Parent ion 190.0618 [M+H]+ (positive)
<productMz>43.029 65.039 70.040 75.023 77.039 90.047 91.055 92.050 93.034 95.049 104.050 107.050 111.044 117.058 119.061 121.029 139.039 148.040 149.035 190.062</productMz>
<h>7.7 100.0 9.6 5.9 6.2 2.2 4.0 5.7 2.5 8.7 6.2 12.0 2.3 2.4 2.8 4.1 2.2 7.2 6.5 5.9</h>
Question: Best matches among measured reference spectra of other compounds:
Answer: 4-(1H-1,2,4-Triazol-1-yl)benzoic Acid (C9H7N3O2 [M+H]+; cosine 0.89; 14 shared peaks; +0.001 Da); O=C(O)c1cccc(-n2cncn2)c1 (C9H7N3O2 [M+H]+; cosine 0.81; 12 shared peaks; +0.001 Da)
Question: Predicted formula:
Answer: C9H7N3O2
Question: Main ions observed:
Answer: 107.050 C7H7O+; 95.049 C6H7O+; 70.040 C2H4N3+
Question: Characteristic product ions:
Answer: 77.039 = phenyl
Question: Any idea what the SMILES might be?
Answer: O=C(O)c1ccc(-n2cnnc2)cc1
Question: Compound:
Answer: 4-(4H-1,2,4-triazol-4-yl)benzoic acid
Question: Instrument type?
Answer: Orbitrap ID-X
Question: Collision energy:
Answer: NCE 60%
